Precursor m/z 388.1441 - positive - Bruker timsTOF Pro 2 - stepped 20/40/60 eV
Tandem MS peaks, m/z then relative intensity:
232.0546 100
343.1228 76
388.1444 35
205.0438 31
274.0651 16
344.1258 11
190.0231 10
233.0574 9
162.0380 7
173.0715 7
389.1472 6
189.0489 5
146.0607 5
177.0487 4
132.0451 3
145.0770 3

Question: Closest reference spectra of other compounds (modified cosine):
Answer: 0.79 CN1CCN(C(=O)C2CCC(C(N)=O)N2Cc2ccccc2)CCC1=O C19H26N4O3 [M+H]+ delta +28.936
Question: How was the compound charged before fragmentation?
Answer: [M+H]+
Question: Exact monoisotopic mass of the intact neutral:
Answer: 387.1365
Question: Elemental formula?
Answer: C18H21N5O3S
Question: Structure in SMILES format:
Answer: CC(=O)Nc1nc(C(=O)Nc2cccc(CN3CCCC3C(N)=O)c2)cs1
